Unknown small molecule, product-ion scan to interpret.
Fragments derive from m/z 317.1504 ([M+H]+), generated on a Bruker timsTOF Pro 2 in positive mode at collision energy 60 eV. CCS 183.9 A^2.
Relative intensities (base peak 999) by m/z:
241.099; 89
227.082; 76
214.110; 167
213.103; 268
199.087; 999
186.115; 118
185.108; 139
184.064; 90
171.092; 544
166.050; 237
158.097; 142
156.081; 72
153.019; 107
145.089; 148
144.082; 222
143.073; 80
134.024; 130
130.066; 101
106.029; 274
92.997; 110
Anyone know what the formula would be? C17H20N2O4. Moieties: ester, amide, methoxy, aniline nitrogen, benzene ring, furan. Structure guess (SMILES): COC(=O)c1coc(C(=O)N(C)c2ccc(C)c(N(C)C)c2)c1.
